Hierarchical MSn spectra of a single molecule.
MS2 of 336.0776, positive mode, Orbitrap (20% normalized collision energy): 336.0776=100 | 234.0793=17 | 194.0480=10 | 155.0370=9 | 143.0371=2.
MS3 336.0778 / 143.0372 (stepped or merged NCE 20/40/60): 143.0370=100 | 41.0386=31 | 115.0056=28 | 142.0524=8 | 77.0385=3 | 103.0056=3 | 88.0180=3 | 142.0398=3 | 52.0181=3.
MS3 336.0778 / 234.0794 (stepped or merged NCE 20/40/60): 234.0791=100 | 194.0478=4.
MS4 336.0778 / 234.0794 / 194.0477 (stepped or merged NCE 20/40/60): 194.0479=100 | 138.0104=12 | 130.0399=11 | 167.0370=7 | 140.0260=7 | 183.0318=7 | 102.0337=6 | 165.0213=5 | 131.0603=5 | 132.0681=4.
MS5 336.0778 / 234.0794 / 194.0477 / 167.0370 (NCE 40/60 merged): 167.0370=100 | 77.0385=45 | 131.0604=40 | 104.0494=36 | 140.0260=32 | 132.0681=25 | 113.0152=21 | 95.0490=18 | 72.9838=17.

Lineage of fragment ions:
C15H16Cl2N5+, minus C9H8ClN3 gives C6H8ClN2+
C15H16Cl2N5+, minus C3H3ClN2 gives C12H13ClN3+, minus C3H4 gives C9H9ClN3+, minus CHN gives C8H8ClN2+
adduct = [M+H]+
formula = C15H15Cl2N5
smiles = Cc1nc(N2CC(Cn3cc(Cl)cn3)C2)c(C#N)c(C)c1Cl
